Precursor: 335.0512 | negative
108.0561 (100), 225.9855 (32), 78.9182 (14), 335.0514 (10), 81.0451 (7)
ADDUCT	[M-H]-
FORMULA	C14H17BrN4O
FRAGMENTS	225.9855 C9H9BrNO-; 108.0561 C5H6N3-; 81.0451 C4H5N2-; 78.9182 Br-
NAME	5-bromo-2-ethyl-N-[2-(1H-1,2,3-triazol-4-yl)propan-2-yl]benzamide
SMILES	N(C(=O)c1cc(Br)ccc1CC)C(C)(C)c1c[nH]nn1
INSTRUMENT	Bruker timsTOF Pro 2
COLLISION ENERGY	20/40/60 eV combined
CCS	254.9
